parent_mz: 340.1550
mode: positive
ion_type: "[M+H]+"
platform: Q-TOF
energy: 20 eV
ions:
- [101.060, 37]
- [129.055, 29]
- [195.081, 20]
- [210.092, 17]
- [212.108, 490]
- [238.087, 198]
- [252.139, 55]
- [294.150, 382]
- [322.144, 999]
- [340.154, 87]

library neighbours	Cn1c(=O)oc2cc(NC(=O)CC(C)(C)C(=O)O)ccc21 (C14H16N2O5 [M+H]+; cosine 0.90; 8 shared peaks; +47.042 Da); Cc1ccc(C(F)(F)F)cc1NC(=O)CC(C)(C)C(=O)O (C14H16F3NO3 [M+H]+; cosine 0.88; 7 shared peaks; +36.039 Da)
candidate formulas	C20H21NO4 (+2.0 ppm), C12H22F5NO4 (+2.4 ppm), C8H21F4N7OS (+3.8 ppm), C15H22ClN5O2 (+4.5 ppm); 46 CHNOPSFCl formulas within 10 ppm
formula	C20H21NO4
fragments	322.144 C20H20NO3+; 294.150 C19H20NO2+; 252.139 C17H18NO+; 238.087 C15H12NO2+; 212.108 C14H14NO+
smiles	CC(C)(CC(=O)Nc1cccc(-c2ccc3c(c2)CCO3)c1)C(=O)O
